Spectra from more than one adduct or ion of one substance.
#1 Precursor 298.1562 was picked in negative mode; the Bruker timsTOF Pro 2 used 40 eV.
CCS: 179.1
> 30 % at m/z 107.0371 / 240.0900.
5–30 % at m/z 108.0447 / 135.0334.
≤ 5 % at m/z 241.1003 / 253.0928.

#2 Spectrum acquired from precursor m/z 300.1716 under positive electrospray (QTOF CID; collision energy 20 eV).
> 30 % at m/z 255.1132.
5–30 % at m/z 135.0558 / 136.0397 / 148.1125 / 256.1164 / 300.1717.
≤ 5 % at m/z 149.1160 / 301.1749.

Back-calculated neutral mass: 299.1635 from 298.1562 as [M-H]-, 299.1643 from 300.1716 as [M+H]+.
Formula	C17H21N3O2
Fragments	from the [M-H]- precursor, 240.0900 C14H12N2O2-; 135.0334 C7H5NO2-; 108.0447 C6H6NO-; 107.0371 C6H5NO-
Smiles	Cc1ccc(C(=O)NC(CN(C)C)c2ccccc2)c(=O)[nH]1
